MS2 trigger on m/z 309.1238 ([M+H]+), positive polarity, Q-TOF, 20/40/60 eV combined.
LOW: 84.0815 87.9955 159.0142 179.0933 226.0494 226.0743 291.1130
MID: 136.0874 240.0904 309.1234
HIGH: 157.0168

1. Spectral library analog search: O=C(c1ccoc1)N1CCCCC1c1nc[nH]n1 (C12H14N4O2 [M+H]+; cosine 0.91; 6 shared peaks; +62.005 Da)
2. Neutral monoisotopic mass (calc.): 308.1152
3. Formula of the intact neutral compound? C13H17ClN6O
4. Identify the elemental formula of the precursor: C13H18ClN6O+
5. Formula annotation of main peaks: 240.0904 C11H15ClN3O+; 157.0168 C6H6ClN2O+; 136.0874 C7H10N3+
6. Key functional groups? amide, piperidine, pyrazole, aryl chloride
7. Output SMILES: Cc1c(Cl)c(C(=O)N2CCCCC2c2nc[nH]n2)nn1C
